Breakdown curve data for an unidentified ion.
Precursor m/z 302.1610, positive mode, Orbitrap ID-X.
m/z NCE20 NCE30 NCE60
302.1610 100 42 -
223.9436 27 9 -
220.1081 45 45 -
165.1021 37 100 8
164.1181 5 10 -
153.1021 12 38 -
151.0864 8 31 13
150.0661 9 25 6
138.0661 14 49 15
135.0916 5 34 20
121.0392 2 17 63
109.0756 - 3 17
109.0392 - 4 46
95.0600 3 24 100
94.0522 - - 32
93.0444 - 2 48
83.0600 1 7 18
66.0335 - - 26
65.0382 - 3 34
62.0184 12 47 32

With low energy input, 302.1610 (C15H20N5O2+) is the prominent product ion; with high energy input, 95.0600 (C5H7N2+) is.
Q: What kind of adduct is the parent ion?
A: [M+H]+
Q: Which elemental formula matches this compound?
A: C15H19N5O2
Q: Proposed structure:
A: Cc1nnccc1C(=O)NCC1(c2cnn(C)c2)CCCO1
